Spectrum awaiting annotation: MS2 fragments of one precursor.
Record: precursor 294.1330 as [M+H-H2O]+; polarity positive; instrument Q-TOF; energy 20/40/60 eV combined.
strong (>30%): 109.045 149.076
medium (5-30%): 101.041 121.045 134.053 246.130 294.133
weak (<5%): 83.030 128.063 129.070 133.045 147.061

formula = C16H22FNO2S
smiles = CSCC(C)(O)CNC(=O)C1(c2cccc(F)c2)CCC1
